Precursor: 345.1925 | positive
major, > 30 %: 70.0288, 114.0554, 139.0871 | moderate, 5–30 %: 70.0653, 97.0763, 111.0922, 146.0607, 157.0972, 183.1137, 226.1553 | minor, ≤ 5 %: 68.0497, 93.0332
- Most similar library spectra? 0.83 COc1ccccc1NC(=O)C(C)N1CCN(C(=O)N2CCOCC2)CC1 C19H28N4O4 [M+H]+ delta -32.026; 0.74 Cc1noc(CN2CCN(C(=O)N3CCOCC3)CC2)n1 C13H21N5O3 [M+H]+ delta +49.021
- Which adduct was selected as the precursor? [M+H]+
- State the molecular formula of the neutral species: C18H24N4O3
- Formula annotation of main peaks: 183.1137 C9H15N2O2+; 146.0607 C9H8NO+; 139.0871 C7H11N2O+; 114.0554 C5H8NO2+; 70.0288 C3H4NO+
- Which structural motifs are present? tertiary amine; urea; benzene ring; piperazine; morpholine
- Predicted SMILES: C1CN(C(C)c2nc3ccccc3o2)CCN1C(=O)N1CCOCC1
- Instrument: Bruker timsTOF Pro 2
- Energy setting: 60 eV
- Collision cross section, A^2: 183.0
